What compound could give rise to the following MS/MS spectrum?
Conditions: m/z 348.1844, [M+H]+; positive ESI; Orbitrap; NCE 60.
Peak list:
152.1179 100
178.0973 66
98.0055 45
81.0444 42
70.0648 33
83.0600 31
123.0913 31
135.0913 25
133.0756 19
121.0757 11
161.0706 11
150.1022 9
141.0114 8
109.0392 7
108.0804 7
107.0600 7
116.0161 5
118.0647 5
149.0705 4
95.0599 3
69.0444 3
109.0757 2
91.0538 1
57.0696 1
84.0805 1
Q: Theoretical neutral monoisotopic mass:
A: 347.1780
Q: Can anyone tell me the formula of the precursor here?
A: C17H26N5OS+
Q: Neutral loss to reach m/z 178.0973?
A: C8H14N2S
Q: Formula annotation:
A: C17H25N5OS
Q: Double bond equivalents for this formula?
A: 8
Q: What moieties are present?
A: urea; piperidine; imidazole; thiazole
Q: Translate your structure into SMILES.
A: N1(C(=O)NCc2nccs2)CCCC(c2cncn2C(C)(C)C)C1
